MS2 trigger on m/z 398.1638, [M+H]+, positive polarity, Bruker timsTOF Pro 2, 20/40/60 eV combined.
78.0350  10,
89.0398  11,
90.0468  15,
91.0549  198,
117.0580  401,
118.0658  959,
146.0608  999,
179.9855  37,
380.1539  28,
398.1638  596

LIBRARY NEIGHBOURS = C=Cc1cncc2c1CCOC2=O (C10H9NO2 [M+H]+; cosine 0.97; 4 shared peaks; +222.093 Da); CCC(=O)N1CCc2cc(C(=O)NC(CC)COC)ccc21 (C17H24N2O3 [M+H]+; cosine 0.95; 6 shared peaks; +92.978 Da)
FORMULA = C22H24ClN3O2
PRECURSOR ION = C22H25ClN3O2+
FRAGMENTS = 146.0608 C9H8NO+, 118.0658 C8H8N+, 117.0580 C8H7N+
RDBE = 12
SMILES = CC1CCCCN1C(=O)c1ccc(NC(=O)C2(c3ccccn3)CC2)cc1Cl
